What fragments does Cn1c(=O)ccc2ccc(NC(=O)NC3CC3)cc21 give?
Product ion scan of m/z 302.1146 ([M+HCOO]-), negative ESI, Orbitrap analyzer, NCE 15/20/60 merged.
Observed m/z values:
Large (above 30% of base peak):
158.048 [C9H6N2O-]	173.071 [C10H9N2O-]	256.108 [C14H14N3O2-]
Medium (5-30%):
44.998
